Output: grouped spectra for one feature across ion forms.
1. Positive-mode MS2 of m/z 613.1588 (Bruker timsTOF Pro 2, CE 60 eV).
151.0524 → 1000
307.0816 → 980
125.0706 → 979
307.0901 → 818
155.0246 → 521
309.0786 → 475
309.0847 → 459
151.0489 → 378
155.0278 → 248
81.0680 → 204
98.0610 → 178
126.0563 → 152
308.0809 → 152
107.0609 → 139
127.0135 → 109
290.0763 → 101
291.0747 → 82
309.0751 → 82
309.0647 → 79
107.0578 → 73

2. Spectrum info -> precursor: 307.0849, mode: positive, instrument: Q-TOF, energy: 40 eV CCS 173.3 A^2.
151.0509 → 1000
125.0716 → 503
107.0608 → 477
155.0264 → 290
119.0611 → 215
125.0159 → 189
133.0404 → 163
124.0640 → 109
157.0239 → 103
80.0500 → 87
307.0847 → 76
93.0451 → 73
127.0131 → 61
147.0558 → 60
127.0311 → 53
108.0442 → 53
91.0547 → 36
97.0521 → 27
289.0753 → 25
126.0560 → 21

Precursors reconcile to 306.0758 from 613.1588 as [2M+H]+, 306.0776 from 307.0849 as [M+H]+.
Formula: C15H15ClN2O3. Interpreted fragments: from the [M+H]+ precursor, 155.0264 C8H8ClO+, 151.0509 C7H7N2O2+, 125.0716 C6H9N2O+, 119.0611 C7H7N2+, 107.0608 C6H7N2+. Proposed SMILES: c1(CC(=O)Nc2c[nH]c(=O)c(C)c2)c(Cl)cccc1OC.
